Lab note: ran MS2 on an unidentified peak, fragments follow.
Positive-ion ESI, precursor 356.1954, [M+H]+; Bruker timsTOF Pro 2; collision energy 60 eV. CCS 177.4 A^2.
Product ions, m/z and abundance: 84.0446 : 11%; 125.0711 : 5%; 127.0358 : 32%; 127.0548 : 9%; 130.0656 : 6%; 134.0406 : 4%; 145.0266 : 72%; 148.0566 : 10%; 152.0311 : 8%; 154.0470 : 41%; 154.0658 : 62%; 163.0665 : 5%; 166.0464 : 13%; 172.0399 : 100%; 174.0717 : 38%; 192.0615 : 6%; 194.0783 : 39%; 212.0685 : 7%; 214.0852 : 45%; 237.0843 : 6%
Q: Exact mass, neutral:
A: 355.1871
Q: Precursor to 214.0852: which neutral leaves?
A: C7H14N2O
Q: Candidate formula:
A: C18H24F3N3O
Q: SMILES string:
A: CC(C)N(C(=O)NC1CCN(c2ccccc2C(F)(F)F)C1)C1CC1
Q: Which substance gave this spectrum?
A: 3-cyclopropyl-3-(propan-2-yl)-1-{1-[2-(trifluoromethyl)phenyl]pyrrolidin-3-yl}urea
